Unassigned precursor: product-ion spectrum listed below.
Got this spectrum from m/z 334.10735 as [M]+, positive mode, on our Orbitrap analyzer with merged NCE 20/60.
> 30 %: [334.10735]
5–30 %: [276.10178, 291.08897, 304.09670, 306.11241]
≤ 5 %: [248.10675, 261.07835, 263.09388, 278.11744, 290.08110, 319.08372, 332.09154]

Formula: C20H16NO4+
Smiles: Cc1c2[n+](cc3c4c(ccc13)OCO4)CCc1cc3c(cc1-2)OCO3
Name: Corysamine
